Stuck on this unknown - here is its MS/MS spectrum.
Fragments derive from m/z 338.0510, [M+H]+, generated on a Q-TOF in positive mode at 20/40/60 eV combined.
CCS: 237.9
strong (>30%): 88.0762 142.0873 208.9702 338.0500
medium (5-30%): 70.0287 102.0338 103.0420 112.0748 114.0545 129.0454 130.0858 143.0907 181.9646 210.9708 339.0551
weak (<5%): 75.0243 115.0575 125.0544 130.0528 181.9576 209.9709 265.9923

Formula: C14H16BrN3O2
Smiles: N#Cc1c(Br)cccc1NCCC(=O)N1CCOCC1
Name: 2-bromo-6-{[3-(morpholin-4-yl)-3-oxopropyl]amino}benzonitrile
